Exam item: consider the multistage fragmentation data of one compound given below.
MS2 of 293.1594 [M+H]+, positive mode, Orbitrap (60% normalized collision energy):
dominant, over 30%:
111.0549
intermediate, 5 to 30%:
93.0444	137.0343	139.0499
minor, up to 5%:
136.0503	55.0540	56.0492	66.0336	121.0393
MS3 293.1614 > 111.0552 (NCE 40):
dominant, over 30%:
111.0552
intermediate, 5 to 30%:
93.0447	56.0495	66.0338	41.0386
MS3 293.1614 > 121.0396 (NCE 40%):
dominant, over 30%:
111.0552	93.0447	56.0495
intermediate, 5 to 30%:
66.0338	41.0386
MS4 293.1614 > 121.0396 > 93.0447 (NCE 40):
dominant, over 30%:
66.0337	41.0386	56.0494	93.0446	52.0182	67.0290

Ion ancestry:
C14H21N4O3+ -(C9H14N2O2)-> C5H7N2O+
C14H21N4O3+ -(C8H16N2O2)-> C6H5N2O+ -(CO)-> C5H5N2+
Question: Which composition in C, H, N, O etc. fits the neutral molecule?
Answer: C14H20N4O3
Question: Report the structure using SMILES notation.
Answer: CC1(C)CC(NC(=O)Nc2ccc(C(N)=O)nc2)CCO1
